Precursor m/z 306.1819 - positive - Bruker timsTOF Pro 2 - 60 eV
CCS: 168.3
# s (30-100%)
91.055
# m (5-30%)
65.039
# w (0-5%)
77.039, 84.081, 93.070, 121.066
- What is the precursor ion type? [M+H]+
- Based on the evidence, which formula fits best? C16H23N3O3
- Detected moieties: lactam, methoxy, urea, benzene ring
- Name: 3-[(2-methoxyphenyl)methyl]-3-methyl-1-(2-oxoazepan-3-yl)urea
- Resolved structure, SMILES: COc1ccccc1CN(C)C(=O)NC1CCCCNC1=O
